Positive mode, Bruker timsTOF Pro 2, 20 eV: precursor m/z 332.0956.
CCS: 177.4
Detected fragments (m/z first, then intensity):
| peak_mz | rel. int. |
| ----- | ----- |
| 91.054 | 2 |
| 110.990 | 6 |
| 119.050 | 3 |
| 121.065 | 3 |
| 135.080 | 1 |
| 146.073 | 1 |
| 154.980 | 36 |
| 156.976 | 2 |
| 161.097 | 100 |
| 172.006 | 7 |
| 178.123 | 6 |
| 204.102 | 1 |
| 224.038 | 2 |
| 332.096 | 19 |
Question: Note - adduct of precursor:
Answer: [M+H]+
Question: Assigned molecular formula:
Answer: C17H17NO4S
Question: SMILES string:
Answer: COc1ccccc1C1(CNC(=O)c2ccc(C(=O)O)s2)CC1
